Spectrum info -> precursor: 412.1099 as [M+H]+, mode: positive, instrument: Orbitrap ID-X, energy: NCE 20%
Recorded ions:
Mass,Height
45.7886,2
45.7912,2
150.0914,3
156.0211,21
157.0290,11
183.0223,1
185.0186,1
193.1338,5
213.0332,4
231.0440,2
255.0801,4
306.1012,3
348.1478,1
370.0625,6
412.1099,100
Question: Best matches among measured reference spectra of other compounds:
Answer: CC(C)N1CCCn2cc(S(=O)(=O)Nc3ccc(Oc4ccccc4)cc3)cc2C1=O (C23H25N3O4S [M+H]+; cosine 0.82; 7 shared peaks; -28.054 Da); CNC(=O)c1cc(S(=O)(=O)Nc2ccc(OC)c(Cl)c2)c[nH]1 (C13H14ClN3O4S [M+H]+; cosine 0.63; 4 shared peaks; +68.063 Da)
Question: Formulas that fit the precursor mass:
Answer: C14H23FN3O6PS (-0.7 ppm), C18H22ClN3O4S (+1.6 ppm), C16H24ClFNO6P (+3.0 ppm), C14H21NO13 (+3.2 ppm), C18H22ClF4NOS (-5.0 ppm); 106 CHNOPSFCl formulas within 5 ppm
Question: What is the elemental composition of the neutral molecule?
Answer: C18H22ClN3O4S
Question: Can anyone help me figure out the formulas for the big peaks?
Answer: 370.0625 C15H17ClN3O4S+, 255.0801 C11H15N2O3S+, 193.1338 C11H17N2O+, 156.0211 C7H7ClNO+
Question: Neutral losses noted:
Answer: C3H6 (propene) to 370.0625
Question: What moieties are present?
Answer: lactam; methoxy; aniline nitrogen; sulfonamide; benzene ring; aryl chloride
Question: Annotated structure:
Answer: COc1ccc(NS(=O)(=O)c2cc3n(c2)CCCN(C(C)C)C3=O)cc1Cl
Question: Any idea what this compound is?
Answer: N-(3-CHLORO-4-METHOXYPHENYL)-1-OXO-2-(PROPAN-2-YL)-1H,2H,3H,4H,5H-PYRROLO[1,2-A][1,4]DIAZEPINE-8-SULFONAMIDE
